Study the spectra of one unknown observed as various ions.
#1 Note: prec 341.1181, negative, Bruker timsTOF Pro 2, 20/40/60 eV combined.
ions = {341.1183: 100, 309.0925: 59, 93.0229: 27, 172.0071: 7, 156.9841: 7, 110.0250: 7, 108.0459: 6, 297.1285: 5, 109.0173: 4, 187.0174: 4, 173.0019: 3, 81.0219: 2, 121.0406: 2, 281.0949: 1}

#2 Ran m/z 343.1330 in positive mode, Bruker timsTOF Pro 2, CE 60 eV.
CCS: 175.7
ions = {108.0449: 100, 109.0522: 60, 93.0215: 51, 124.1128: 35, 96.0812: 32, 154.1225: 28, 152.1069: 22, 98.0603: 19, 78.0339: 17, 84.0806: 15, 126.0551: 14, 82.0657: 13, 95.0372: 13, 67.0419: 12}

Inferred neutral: 342.1254 from 341.1181 as [M-H]-; 342.1257 from 343.1330 as [M+H]+
1. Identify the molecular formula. C15H22N2O5S
2. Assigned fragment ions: from the [M+H]+ precursor, 124.1128 C8H14N+, 109.0522 C6H7NO+, 108.0449 C6H6NO+, 96.0812 C6H10N+, 93.0215 C5H3NO+
3. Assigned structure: COc1cncc(S(=O)(=O)N2CCCCC2CCCC(=O)O)c1
